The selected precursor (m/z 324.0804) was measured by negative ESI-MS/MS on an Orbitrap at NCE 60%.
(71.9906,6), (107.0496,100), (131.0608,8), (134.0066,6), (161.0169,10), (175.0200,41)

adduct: [M-H]-
candidate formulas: C10H18ClFN5O2P (+1.9 ppm), C8H19Cl2F2N5O2 (-2.2 ppm), C17H15N3O2S (-2.5 ppm); 37 CHNOPSFCl formulas within 5 ppm
formula: C17H15N3O2S
smiles: Cc1ccccc1OCC(=O)Nc1nc(-c2ccncc2)cs1
